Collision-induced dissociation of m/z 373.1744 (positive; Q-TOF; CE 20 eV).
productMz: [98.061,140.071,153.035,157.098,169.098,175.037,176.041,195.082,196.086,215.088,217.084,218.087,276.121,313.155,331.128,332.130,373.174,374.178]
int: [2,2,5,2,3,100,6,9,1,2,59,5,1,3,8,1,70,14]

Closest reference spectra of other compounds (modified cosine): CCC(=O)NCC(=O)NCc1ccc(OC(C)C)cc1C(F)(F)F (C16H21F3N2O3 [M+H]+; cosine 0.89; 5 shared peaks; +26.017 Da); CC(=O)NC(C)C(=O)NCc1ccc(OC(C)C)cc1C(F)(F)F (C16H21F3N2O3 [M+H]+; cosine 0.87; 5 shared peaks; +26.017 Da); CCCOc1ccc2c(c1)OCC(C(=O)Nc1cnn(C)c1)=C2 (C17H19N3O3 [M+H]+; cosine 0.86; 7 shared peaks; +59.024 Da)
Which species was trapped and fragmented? [M+H]+
So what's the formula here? C18H23F3N2O3
Putative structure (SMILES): C(NC(=O)CC1CCCC(=O)N1)c1ccc(OC(C)C)cc1C(F)(F)F
